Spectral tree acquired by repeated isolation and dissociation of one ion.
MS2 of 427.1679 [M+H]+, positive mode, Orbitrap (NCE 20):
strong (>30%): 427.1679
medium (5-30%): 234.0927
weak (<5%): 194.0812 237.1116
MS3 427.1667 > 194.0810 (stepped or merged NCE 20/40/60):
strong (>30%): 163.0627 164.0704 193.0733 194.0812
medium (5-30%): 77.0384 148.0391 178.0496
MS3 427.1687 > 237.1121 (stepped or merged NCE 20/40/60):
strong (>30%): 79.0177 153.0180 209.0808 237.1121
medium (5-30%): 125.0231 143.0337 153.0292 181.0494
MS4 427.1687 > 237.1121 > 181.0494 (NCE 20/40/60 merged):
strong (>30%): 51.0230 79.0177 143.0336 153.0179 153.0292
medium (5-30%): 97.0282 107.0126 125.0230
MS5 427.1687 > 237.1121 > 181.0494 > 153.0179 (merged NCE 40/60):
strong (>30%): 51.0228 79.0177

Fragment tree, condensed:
C23H27N2O4S+ -(C13H15NOS)-> C10H12NO3+
C23H27N2O4S+ -(C10H10N2S)-> C13H17O4+ -(C4H8)-> C9H9O4+ -(C2H4)-> C7H5O4+
Q: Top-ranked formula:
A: C23H26N2O4S
Q: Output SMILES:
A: c1(OCC)cc(C(=O)NCc2cncc(-c3ccsc3)c2)cc(OCC)c1OCC
